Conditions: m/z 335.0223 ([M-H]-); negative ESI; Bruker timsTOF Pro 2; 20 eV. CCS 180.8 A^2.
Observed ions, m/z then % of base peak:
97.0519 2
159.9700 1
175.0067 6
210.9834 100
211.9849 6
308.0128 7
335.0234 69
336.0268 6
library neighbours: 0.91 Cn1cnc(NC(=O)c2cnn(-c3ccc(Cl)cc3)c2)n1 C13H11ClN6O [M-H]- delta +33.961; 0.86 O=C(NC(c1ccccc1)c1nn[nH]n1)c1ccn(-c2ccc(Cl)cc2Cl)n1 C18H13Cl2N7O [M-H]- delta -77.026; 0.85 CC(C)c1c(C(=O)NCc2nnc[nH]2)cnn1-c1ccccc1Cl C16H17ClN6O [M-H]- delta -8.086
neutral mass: 336.0293
formula: C13H10Cl2N6O
precursor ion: C13H9Cl2N6O-
fragments: 210.9834 C9H5Cl2N2-; 175.0067 C9H4ClN2-
smiles: n1cnn(C)c1NC(=O)c1cnn(-c2ccc(Cl)cc2Cl)c1
